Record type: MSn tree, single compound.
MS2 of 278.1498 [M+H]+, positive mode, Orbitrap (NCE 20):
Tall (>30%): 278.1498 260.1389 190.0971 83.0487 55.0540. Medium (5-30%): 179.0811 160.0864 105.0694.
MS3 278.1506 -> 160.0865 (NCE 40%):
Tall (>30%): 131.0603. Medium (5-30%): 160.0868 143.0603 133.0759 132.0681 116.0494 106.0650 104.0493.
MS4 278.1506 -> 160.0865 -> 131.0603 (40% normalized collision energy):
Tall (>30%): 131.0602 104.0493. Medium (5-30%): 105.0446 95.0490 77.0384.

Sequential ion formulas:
C14H20N3O3+ -(C5H10O3)-> C9H10N3+ -(CH3N)-> C8H7N2+
1. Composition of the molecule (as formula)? C14H19N3O3
2. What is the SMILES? CCC(CNC(=O)c1ccc2c(n1)CNCC2)C(=O)O
3. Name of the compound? 2-{[(5,6,7,8-tetrahydro-1,7-naphthyridin-2-yl)formamido]methyl}butanoic acid
